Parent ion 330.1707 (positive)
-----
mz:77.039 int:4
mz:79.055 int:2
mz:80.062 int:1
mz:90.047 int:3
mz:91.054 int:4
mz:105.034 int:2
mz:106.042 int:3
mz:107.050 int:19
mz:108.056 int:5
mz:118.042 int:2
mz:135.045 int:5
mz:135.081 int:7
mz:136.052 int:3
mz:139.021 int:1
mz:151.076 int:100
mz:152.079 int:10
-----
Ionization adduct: [M+H]+. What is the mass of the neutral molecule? 329.1627. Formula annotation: C19H23NO4. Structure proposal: CCC(Oc1ccccc1)C(=O)NCc1ccc(OC)c(OC)c1. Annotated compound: N-[(3,4-dimethoxyphenyl)methyl]-2-phenoxybutanamide. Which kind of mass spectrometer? Bruker timsTOF Pro 2. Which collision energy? stepped 20/40/60 eV. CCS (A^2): 184.0.
